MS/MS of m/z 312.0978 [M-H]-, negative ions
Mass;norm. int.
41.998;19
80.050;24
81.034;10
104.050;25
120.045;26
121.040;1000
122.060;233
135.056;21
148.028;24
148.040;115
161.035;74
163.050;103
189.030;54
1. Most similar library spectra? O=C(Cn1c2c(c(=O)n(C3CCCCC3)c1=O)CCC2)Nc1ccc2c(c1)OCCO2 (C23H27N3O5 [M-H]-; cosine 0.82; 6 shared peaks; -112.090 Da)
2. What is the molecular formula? C16H15N3O4
3. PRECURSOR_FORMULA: C16H14N3O4-
4. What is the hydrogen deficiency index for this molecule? 11
5. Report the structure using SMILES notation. Cc1cc(C)c(C(=O)Nc2ccc3c(c2)NC(=O)CO3)c(=O)[nH]1
6. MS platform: Orbitrap ID-X
7. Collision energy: NCE 60
